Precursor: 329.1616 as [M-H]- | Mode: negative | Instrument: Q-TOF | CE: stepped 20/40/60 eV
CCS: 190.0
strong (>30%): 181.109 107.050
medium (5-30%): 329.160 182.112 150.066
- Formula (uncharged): C17H22N4O3
- Please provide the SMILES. Cc1ccccc1OCC(=O)N(C)CC1OCCC1c1ncn[nH]1
- Known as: N-methyl-2-(2-methylphenoxy)-N-{[(2S,3S)-3-(1H-1,2,4-triazol-5-yl)oxolan-2-yl]methyl}acetamide
